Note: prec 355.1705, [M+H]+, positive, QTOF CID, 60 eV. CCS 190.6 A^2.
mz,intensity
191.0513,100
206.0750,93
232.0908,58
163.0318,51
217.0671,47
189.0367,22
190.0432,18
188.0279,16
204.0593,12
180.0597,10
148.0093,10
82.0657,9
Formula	C18H22N6S
Smiles	CCc1cc2c(N3CCN(CCc4cnccn4)CC3)ncnc2s1
Name	2-[2-(4-{6-ethylthieno[2,3-d]pyrimidin-4-yl}piperazin-1-yl)ethyl]pyrazine
